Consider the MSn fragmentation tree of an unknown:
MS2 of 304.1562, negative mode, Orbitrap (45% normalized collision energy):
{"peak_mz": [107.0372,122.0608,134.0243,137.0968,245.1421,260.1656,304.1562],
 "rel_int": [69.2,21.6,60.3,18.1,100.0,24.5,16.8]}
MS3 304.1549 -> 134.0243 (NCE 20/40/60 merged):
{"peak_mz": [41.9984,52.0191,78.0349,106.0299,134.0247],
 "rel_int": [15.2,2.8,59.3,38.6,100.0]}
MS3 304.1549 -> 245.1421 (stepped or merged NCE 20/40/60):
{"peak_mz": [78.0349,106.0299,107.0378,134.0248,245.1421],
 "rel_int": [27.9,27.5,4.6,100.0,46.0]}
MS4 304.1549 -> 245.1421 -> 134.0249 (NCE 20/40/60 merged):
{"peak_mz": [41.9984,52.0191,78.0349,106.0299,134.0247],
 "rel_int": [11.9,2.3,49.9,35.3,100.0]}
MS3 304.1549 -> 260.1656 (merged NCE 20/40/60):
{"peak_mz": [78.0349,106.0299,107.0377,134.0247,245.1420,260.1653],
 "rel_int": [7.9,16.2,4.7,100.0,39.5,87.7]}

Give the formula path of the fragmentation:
C17H22NO4- -(C10H18O2)-> C7H4NO2-
C17H22NO4- -(C2H3O2)-> C15H19NO2- -(C8H15)-> C7H4NO2-
C17H22NO4- -(CO2)-> C16H22NO2-
Q: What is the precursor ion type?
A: [M-H]-
Q: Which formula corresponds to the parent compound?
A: C17H23NO4
Q: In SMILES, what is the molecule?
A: COc1ccc(NC(=O)C2CCC(C)(C(=O)O)C2(C)C)cc1
